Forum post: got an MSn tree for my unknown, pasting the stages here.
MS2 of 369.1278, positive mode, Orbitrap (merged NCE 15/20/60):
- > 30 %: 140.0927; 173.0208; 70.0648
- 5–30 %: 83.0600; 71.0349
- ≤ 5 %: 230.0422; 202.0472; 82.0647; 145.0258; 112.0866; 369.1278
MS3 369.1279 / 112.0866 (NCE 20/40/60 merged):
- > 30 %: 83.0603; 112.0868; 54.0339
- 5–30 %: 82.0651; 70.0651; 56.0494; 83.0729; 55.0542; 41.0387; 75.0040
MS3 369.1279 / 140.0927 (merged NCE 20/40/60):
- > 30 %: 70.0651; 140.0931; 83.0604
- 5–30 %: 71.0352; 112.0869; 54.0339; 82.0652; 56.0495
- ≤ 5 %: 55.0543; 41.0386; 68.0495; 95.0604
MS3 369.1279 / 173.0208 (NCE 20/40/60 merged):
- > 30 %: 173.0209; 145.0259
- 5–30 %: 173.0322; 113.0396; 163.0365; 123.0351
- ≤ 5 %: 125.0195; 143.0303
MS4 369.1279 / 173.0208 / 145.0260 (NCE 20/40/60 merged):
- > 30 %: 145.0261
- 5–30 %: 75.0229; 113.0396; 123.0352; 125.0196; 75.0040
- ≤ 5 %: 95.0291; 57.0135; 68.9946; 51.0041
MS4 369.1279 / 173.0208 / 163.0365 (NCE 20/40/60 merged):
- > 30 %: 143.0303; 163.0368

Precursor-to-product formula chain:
C15H16F3N6O2+, minus C10H6F3NO2 gives C5H10N5+
C15H16F3N6O2+, minus C7H12N6O gives C8H4F3O+, minus CO gives C7H4F3+
Q: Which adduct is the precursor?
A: [M+H]+
Q: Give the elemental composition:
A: C15H15F3N6O2
Q: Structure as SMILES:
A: O=C(NCC(=O)N1CCCC1c1nn[nH]n1)c1ccc(C(F)(F)F)cc1
